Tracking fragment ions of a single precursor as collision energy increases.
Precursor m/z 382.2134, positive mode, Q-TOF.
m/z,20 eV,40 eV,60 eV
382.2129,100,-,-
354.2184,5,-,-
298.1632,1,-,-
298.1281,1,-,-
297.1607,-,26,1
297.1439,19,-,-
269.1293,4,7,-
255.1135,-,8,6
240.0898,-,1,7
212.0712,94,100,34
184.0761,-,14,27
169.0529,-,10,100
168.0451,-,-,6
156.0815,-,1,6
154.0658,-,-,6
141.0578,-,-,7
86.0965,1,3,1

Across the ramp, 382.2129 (C22H28N3O3+) is the base peak at the low end and 169.0529 (C11H7NO+) at the high end.
1. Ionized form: [M+H]+
2. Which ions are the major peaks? 297.1607 C18H21N2O2+, 212.0712 C13H10NO2+, 184.0761 C12H10NO+, 169.0529 C11H7NO+
3. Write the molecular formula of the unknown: C22H27N3O3
4. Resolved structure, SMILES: O=C(c1ccc(OC)c(-c2ccccn2)c1)N1CCN(CCC)C(=O)C1(C)C
